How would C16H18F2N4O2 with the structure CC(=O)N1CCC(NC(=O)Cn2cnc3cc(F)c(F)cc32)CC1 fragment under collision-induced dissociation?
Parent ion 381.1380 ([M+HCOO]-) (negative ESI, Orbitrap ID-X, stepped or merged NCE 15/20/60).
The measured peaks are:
<mzs>335.1324 167.0420 113.0203 153.0265 128.0312 147.0358 138.0155 44.9977 166.0342</mzs>
<intensities>100 25 15 9 6 3 3 3 2</intensities>
